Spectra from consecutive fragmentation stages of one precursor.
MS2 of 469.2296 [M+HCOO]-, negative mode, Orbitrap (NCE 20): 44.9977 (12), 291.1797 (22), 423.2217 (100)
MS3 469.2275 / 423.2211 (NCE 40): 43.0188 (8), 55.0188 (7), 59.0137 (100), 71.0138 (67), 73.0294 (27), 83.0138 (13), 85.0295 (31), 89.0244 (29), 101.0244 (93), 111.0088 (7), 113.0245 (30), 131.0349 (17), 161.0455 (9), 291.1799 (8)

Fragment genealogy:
C20H37O12-, minus CH2O2 gives C19H35O10-
Formula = C19H36O10
Smiles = CCCCCCCCOC1OC(COC2OCC(O)C(O)C2O)C(O)C(O)C1O
Name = (2R,3R,4S,5S,6R)-2-octoxy-6-[[(2S,3R,4S,5R)-3,4,5-trihydroxyoxan-2-yl]oxymethyl]oxane-3,4,5-triol
Main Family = Crassulaceae
